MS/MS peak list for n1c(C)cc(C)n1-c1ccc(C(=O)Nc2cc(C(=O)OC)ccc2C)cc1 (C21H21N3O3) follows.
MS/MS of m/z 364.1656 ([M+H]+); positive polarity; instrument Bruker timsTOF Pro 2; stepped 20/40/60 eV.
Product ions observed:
103.0544 7 C8H7+
130.0654 14
144.0809 4
156.0680 4 C10H8N2+
171.0920 16 C11H11N2+
199.0872 100 C12H11N2O+
332.1396 44 C20H18N3O2+
364.1660 91 C21H22N3O3+
